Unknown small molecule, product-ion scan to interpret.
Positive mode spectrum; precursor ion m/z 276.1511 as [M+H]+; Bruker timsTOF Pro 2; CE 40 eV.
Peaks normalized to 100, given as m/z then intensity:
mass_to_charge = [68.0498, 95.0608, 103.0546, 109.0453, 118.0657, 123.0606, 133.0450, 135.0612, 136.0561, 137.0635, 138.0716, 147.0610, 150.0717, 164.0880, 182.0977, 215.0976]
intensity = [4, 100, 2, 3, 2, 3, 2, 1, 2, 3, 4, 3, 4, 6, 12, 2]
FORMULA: C15H18FN3O
NAME: 2-(3-fluorophenyl)-4-[(4-methyl-1H-pyrazol-3-yl)methyl]morpholine
SMILES: Cc1c[nH]nc1CN1CCOC(c2cccc(F)c2)C1
